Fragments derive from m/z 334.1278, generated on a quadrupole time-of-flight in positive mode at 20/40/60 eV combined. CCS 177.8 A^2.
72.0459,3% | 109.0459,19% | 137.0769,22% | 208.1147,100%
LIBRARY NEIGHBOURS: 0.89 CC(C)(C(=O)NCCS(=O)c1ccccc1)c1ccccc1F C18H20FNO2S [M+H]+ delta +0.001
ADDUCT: [M+H]+
FORMULA: C18H20FNO2S
GROUPS: amide; benzene ring; aryl fluoride
SMILES: c1cc(F)ccc1C(C)(C)C(=O)NCCS(=O)c1ccccc1
